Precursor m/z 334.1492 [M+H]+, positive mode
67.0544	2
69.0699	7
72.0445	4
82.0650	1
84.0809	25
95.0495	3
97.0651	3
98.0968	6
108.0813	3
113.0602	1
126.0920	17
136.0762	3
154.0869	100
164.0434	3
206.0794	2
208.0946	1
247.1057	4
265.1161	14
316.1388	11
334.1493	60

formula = C13H18F3N5O2
fragments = 316.1388 C13H17F3N5O+, 265.1161 C11H16F3N2O2+, 154.0869 C8H12NO2+, 126.0920 C7H12NO+, 98.0968 C6H12N+, 84.0809 C5H10N+, 72.0445 C3H6NO+, 69.0699 C5H9+
smiles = CN1CCCCC(C(=O)NCC(n2cncn2)C(F)(F)F)C1=O
instrument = Bruker timsTOF Pro 2
collision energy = stepped 20/40/60 eV
ccs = 168.8
